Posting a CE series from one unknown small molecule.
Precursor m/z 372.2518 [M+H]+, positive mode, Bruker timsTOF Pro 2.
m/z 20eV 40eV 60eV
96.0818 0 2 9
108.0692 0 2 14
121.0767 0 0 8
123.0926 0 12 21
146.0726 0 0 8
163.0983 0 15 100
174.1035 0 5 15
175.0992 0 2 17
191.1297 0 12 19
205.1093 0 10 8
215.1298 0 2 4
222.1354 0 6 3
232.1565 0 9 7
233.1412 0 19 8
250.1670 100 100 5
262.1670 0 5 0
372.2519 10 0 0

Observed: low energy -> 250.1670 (C12H20N5O+) base peak; high energy -> 163.0983 (C8H11N4+) base peak.
{"fragments": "250.1670 C12H20N5O+, 233.1412 C12H17N4O+, 205.1093 C10H13N4O+, 191.1297 C10H15N4+, 175.0992 C9H11N4+, 174.1035 C10H12N3+, 163.0983 C8H11N4+, 123.0926 C7H11N2+", "formula": "C19H29N7O", "smiles": "c1(CNC2CCN(c3nc(C(=O)NC)nc(C)c3C)C2)nc(C(C)C)c[nH]1"}
